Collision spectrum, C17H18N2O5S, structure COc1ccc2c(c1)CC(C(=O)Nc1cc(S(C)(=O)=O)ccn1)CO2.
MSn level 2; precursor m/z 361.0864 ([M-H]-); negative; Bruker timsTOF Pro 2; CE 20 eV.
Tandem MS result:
162.032:10 171.023:91 177.056:83 189.055:2 209.002:4 224.025:3 361.086:100
CCS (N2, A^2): 202.2
